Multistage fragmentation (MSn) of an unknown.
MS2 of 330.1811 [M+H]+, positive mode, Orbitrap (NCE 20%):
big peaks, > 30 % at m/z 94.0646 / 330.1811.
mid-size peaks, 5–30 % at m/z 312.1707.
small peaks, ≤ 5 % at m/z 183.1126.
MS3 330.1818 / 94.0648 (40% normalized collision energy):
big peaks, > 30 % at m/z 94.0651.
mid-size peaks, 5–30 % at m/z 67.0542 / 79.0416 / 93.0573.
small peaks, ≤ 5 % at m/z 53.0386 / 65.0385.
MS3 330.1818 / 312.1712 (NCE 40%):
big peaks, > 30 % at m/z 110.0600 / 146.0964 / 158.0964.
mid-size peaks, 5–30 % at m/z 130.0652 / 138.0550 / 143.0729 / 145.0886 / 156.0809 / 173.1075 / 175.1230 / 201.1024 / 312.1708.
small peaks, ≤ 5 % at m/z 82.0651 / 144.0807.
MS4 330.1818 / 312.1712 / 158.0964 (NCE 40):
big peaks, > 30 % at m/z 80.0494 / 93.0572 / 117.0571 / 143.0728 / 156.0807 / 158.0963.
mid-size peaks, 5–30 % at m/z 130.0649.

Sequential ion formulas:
C18H24N3O3+, minus C12H16N2O3 gives C6H8N+
C18H24N3O3+, minus H2O gives C18H22N3O2+, minus C7H10N2O2 gives C11H12N+
- Proposed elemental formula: C18H23N3O3
- Structure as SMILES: Cc1noc(C)c1CC(=O)N1CCC(O)(Cc2ccncc2)CC1
